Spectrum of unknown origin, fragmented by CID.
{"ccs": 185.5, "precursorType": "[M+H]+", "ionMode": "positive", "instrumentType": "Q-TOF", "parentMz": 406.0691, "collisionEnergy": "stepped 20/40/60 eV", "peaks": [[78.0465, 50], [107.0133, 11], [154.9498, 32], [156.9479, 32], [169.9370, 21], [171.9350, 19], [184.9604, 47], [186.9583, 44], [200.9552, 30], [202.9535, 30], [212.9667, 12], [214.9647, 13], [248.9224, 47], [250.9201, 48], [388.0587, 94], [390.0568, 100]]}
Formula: C16H24BrNO4S
Smiles: COc1ccc(S(=O)(=O)N2CCC(C(C)(C)C)C(O)C2)cc1Br
